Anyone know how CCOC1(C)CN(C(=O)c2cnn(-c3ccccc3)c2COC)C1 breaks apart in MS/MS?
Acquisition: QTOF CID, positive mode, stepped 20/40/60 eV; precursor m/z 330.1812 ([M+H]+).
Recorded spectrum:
330.1820:7 [C18H24N3O3+],298.1564:100 [C17H20N3O2+],212.0827:7 [C12H10N3O+],185.0718:22 [C11H9N2O+],183.0565:48 [C11H7N2O+],157.0769:8 [C10H9N2+],155.0614:7 [C10H7N2+],130.0660:12,128.0507:10 [C9H6N+],117.0583:3
